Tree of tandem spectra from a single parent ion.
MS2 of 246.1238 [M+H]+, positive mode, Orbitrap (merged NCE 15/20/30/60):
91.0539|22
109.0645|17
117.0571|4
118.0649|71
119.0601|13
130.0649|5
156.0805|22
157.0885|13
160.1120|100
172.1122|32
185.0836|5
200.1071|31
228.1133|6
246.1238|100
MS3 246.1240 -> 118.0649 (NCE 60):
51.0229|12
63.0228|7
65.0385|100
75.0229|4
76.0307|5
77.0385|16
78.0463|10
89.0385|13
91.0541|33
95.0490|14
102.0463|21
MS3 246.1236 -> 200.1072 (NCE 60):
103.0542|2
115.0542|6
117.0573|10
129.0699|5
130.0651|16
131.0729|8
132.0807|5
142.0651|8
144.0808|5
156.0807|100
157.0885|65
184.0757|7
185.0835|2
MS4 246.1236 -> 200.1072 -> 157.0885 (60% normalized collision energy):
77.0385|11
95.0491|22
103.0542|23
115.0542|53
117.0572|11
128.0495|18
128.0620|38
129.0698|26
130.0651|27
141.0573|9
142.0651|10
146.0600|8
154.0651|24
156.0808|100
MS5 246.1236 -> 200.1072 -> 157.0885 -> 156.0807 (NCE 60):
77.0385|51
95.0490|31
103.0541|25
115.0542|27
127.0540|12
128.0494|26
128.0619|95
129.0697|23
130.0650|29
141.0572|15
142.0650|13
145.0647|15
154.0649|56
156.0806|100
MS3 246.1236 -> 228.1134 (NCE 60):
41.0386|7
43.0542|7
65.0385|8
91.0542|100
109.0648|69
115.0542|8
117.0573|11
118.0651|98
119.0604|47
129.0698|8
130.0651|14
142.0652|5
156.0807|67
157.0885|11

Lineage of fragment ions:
C13H16N3O2+ -(H2N2O)-> C13H14NO+ -(C2H3O)-> C11H11N+ -(H)-> C11H10N+
C13H16N3O2+ -(H2O)-> C13H14N3O+
- Which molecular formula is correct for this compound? C13H15N3O2
- Compound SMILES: Cc1ccc(-n2nnc(C(=O)O)c2C(C)C)cc1
